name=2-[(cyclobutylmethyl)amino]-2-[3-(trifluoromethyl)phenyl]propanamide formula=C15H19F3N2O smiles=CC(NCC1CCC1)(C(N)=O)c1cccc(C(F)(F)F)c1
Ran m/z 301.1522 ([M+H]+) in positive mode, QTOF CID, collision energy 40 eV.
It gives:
BIG PEAKS (> 30 %):
188.0691 [C9H9F3N+]
MID-SIZE PEAKS (5–30 %):
196.0574 [C10H8F2NO+]	171.0421 [C9H6F3+]
SMALL PEAKS (≤ 5 %):
256.1304 [C14H17F3N+]	216.0634 [C10H9F3NO+]
Ion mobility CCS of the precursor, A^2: 168.6
